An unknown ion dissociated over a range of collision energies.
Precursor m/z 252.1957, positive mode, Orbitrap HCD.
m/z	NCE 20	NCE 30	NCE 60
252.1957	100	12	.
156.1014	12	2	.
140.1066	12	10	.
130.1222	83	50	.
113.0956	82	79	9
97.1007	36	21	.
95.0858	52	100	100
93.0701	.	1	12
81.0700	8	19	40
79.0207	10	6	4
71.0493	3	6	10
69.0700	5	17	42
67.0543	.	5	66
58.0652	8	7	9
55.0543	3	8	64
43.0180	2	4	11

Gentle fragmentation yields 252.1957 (C15H26NO2+) as the main ion, while stronger fragmentation makes 95.0858 (C7H11+) the main ion.
Adduct: [M+H-H2O]+
Fragments: 156.1014 C8H14NO2+, 140.1066 C8H14NO+, 130.1222 C7H16NO+, 113.0956 C7H13O+, 97.1007 C7H13+, 95.0858 C7H11+, 93.0701 C7H9+, 81.0700 C6H9+
Formula: C15H27NO3
Smiles: CC(NC(=O)CC1(O)CCCCC1)C1CCOCC1
